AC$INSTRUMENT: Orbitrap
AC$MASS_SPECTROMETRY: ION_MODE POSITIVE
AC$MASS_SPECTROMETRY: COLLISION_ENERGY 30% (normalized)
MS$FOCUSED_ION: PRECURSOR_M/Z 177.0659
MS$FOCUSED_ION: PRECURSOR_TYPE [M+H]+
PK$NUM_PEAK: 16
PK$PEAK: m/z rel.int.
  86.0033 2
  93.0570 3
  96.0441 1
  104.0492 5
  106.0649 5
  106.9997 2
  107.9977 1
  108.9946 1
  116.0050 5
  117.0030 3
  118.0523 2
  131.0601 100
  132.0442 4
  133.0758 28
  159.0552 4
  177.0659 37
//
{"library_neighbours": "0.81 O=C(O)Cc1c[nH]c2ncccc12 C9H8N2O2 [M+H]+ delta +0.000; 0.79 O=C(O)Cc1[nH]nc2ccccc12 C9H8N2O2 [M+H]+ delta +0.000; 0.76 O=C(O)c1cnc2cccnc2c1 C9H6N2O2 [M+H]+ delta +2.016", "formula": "C9H8N2O2", "smiles": "O=C(O)Cc1cnn2ccccc12"}
